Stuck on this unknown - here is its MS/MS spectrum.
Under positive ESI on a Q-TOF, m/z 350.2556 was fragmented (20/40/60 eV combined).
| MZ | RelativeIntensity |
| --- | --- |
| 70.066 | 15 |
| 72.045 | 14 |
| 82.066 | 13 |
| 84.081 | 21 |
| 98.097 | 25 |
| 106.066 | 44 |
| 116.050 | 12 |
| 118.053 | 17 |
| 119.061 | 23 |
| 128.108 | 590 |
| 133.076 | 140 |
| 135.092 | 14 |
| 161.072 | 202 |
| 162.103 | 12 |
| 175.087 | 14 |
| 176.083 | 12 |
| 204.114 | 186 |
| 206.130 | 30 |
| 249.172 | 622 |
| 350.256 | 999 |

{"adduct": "[M+H]+", "neutral_mass": "349.2478", "fragments": "249.172 C13H21N4O+; 204.114 C11H14N3O+; 161.072 C9H9N2O+; 133.076 C8H9N2+; 128.108 C7H14NO+", "formula": "C18H31N5O2", "groups": "amide; tertiary amine; piperidine; morpholine; pyrazole", "name": "N,N-dimethyl-3-{1-[2-(2-methylmorpholin-4-yl)ethyl]piperidin-3-yl}-1H-pyrazole-4-carboxamide", "smiles": "C(CN1CCCC(c2n[nH]cc2C(=O)N(C)C)C1)N1CCOC(C)C1"}
